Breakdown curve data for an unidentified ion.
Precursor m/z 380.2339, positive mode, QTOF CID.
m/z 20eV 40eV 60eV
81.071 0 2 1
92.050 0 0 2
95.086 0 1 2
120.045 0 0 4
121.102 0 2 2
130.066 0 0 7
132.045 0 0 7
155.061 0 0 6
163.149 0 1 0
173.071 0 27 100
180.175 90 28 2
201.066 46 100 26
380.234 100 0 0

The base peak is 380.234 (C23H30N3O2+) when the collision energy is low and 173.071 (C10H9N2O+) when it is high.
Question: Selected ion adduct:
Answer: [M+H]+
Question: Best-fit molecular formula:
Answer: C23H29N3O2
Question: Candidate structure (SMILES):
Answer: O=C(CCc1nc2ccccc2c(=O)[nH]1)N1CCCC1CC1CC2CCC1C2
